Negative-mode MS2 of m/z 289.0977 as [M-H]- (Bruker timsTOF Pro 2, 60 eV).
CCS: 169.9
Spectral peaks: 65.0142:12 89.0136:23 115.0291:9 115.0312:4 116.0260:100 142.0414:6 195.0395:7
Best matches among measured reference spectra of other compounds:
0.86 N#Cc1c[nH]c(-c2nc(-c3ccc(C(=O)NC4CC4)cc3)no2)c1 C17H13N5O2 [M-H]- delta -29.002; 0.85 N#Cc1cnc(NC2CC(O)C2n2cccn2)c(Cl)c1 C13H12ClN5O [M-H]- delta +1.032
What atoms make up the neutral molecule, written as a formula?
C13H15ClN6
Which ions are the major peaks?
116.0260 C6H2N3-; 115.0291 C7H3N2-; 89.0136 C5HN2-; 65.0142 C3HN2-
Exam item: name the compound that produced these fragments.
5-chloro-6-({[4-methyl-5-(propan-2-yl)-4H-1,2,4-triazol-3-yl]methyl}amino)pyridine-3-carbonitrile
Give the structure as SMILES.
CC(C)c1nnc(CNc2ncc(C#N)cc2Cl)n1C
